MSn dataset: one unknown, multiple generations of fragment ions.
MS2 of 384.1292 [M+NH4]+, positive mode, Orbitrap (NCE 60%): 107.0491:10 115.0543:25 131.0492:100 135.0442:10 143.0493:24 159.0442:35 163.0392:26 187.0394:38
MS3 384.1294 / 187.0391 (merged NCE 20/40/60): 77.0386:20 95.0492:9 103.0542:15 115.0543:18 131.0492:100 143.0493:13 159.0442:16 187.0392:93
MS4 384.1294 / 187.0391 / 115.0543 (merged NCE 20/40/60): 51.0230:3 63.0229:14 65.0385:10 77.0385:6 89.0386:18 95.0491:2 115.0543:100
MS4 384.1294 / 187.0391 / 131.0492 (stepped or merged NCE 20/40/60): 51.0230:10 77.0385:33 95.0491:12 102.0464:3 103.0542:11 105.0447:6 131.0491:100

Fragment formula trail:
C17H22NO9+, minus C6H15NO6 gives C11H7O3+, minus C2O3 gives C9H7+
C17H22NO9+, minus C6H15NO6 gives C11H7O3+, minus C2O2 gives C9H7O+
FORMULA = C17H18O9
CLASS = Carbohydrates and carbohydrate conjugates
SMILES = O=C(O)C=Cc1ccc2occc2c1OC1OC(CO)C(O)C(O)C1O
